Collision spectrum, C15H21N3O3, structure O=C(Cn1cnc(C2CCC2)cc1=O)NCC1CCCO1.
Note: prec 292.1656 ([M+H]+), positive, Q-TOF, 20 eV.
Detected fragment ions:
142.0872 : 3 <C7H12NO2+>
163.0515 : 8 <C8H7N2O2+>
163.0876 : 5 <C9H11N2O+>
191.0823 : 100 <C10H11N2O2+>
264.1349 : 4 <C13H18N3O3+>
292.1667 : 97 <C15H22N3O3+>
